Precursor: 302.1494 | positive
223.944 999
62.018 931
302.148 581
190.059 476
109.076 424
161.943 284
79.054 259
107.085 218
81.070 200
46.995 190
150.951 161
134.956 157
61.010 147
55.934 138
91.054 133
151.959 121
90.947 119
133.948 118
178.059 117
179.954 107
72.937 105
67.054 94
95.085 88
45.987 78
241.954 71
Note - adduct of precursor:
[M+H]+
Formulas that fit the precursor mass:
C8H23N5O5S (+0.4 ppm), C16H19N3O3 (-1.7 ppm), C11H19F4N3O2 (+2.6 ppm), C11H22F3N3OS (-4.8 ppm); 16 CHNOPSFCl formulas within 5 ppm
Give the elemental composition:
C16H19N3O3
Major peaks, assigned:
109.076 C6H9N2+; 107.085 C8H11+; 91.054 C7H7+; 79.054 C6H7+
Assigned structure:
Cc1cn(C)nc1CN1CCOc2c(cccc2C(=O)O)C1
Instrument:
Orbitrap ID-X
Which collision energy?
stepped or merged NCE 20/30/60
